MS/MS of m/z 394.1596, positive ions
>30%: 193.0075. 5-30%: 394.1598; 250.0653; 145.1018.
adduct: [M+H]+
candidate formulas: C19H24FN3O3S (+0.2 ppm), C22H20F5N (+1.9 ppm), C22H23N3O2S (+3.1 ppm), C18H19N9S (+9.9 ppm); 118 CHNOPSFCl formulas within 10 ppm
formula: C22H23N3O2S
rdbe: 13
smiles: Cc1ccccc1C1CC(N(C(=O)c2cnc3scc(C)n3c2=O)C2CC2)C1
instrument: Bruker timsTOF Pro 2
collision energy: 20 eV
ccs: 199.0
